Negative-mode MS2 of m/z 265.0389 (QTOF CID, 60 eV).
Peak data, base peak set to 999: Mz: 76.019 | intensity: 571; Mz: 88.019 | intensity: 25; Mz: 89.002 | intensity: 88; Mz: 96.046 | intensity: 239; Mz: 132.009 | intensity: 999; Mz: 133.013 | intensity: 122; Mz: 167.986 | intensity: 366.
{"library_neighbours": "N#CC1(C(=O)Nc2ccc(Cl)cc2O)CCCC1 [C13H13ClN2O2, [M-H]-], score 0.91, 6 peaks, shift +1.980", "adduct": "[M-H]-", "candidate_formulas": "C12H11ClN2O3 (+1.3 ppm), C7H14ClF3N2OS (-2.1 ppm), C9H15Cl2F3O (+3.7 ppm), C5H13F3N4OS2 (-7.9 ppm), C13H6N4O3 (+8.2 ppm); 40 CHNOPSFCl formulas within 10 ppm", "formula": "C12H11ClN2O3", "fragments": "167.986 C7H3ClNO2-; 132.009 C7H2NO2-; 96.046 C5H6NO-; 89.002 C6HO-; 76.019 C5H2N-", "smiles": "Cc1nc(C)c(C(=O)Nc2ccc(Cl)cc2O)o1"}
